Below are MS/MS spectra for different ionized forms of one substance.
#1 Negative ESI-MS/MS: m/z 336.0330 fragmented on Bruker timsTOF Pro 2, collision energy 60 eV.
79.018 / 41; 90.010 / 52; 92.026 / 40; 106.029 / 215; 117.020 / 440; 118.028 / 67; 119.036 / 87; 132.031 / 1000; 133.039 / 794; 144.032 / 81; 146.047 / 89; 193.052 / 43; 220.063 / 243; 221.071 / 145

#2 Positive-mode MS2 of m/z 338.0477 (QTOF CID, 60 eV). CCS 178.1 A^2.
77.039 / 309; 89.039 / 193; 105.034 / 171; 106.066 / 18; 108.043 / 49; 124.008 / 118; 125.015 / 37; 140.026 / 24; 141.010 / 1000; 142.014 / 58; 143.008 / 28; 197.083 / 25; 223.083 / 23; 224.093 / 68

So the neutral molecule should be 337.0403 from 336.0330 as [M-H]-, 337.0404 from 338.0477 as [M+H]+.
- Anyone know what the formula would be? C13H12ClN5O2S
- Key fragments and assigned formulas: from the [M+H]+ precursor, 224.093 C12H10N5+, 124.008 C7H5Cl+, 89.039 C7H5+, 77.039 C6H5+
- Structure, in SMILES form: CS(=O)(=O)c1ccc(CNc2ncnc3nc[nH]c23)cc1Cl
